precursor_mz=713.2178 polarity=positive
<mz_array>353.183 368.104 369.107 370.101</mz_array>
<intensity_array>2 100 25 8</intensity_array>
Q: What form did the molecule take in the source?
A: [2M+Na]+
Q: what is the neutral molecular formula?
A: C17H19N3O3S
Q: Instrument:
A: Bruker timsTOF Pro 2
Q: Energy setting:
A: 20 eV
Q: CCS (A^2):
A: 247.0
